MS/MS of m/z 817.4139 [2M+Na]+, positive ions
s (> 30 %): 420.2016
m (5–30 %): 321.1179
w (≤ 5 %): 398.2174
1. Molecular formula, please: C21H27N5O3
2. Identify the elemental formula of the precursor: C42H54N10NaO6+
3. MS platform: Bruker timsTOF Pro 2
4. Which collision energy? 20/40/60 eV combined
5. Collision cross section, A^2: 269.4
